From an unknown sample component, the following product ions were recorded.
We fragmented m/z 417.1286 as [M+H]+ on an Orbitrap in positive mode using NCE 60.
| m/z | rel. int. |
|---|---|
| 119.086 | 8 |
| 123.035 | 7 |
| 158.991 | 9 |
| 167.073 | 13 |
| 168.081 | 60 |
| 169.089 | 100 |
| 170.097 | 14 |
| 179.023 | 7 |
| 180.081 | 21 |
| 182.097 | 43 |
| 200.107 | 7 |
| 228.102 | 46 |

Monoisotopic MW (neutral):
416.1206
Precursor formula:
C21H22FN2O4S+
Give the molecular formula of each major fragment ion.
228.102 C14H14NO2+; 182.097 C13H12N+; 168.081 C12H10N+
Lost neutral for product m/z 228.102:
C7H8FNO2S
Formula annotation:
C21H21FN2O4S
Likely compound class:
Organoheterocyclic compounds > Indoles and derivatives > Carbazoles
2D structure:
CN(C1CCc2c(c3ccccc3n2CC(=O)O)C1)S(=O)(=O)c1ccc(F)cc1
